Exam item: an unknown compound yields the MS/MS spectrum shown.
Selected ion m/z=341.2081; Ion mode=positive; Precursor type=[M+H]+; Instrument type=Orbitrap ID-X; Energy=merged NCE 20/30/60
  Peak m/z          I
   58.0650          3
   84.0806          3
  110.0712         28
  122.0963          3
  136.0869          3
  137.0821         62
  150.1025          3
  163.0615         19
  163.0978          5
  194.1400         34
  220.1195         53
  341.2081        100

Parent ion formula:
C18H25N6O+
Annotate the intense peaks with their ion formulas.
220.1195 C10H14N5O+, 194.1400 C9H16N5+, 163.0978 C8H11N4+, 163.0615 C7H7N4O+, 137.0821 C6H9N4+
Going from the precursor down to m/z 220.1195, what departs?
C8H11N
Q: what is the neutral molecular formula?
C18H24N6O
What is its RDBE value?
10
Substructures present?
tertiary amine; urea; benzene ring; piperazine; pyrimidine
Molecular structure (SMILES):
CCc1ccccc1NC(=O)Nc1cc(N2CCN(C)CC2)ncn1
